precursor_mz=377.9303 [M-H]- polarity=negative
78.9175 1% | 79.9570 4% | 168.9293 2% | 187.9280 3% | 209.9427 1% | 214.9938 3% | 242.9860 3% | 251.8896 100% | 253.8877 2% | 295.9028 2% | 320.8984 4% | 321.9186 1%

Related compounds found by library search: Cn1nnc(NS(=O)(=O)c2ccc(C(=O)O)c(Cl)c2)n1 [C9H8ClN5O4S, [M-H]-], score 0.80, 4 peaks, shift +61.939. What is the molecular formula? C9H7BrFN5O4S. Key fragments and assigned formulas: 79.9570 O3S-. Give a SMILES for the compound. Cn1nnc(NS(=O)(=O)c2cc(Br)cc(C(=O)O)c2F)n1. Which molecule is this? 5-bromo-2-fluoro-3-[(2-methyl-2H-1,2,3,4-tetrazol-5-yl)sulfamoyl]benzoic acid. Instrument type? Bruker timsTOF Pro 2. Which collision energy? 40 eV. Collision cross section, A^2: 176.8.
